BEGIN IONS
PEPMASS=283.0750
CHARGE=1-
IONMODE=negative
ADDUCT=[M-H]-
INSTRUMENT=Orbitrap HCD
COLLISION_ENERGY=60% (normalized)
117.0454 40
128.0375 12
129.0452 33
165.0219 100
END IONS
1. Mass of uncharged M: 284.0829
2. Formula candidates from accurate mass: C13H9FN6O (+0.3 ppm), C15H12F4O (-0.5 ppm), C9H14F2N2O6 (+1.0 ppm), C15H13ClN4 (-2.1 ppm), C12H16N2O4S (-2.8 ppm); 20 CHNOPSFCl formulas within 5 ppm
3. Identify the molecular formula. C15H13ClN4
4. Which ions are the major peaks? 129.0452 C8H5N2-; 128.0375 C8H4N2-
5. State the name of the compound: RPW-24
6. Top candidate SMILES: Cc1ccc(Nc2nc(N)c3ccccc3n2)cc1Cl
